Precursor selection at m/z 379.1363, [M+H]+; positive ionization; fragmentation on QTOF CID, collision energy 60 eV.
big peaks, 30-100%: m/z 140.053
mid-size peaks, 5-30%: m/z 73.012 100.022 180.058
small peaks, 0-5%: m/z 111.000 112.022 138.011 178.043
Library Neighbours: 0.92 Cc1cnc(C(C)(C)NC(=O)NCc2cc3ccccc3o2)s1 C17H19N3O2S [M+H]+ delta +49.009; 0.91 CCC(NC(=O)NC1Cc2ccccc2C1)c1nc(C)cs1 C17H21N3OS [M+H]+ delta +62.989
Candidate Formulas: C18H23ClN4OS (+2.4 ppm), C17H24F2O5S (-5.9 ppm), C17H20FN4O3P (+8.8 ppm), C18H19F5O3 (+9.5 ppm); 129 CHNOPSFCl formulas within 10 ppm
Formula: C18H23ClN4OS
Precursor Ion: C18H24ClN4OS+
Fragments: 180.058 C8H10N3S+, 140.053 C7H10NS+, 138.011 C7H5ClN+, 100.022 C4H6NS+
Smiles: C1C(NC(=O)NC(C)(C)c2ncc(C)s2)CCN1c1cccc(Cl)c1
